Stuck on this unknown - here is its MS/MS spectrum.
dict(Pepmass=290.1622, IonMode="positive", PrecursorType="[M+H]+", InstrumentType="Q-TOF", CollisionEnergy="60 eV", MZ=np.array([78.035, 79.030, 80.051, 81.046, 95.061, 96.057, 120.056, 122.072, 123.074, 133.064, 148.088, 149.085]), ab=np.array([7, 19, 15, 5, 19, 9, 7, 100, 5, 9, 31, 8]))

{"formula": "C14H19N5O2", "groups": "amide, lactam, piperazine, pyrimidine", "smiles": "O=C1CCC(C(=O)N2CCN(c3ncccn3)CC2)CN1"}
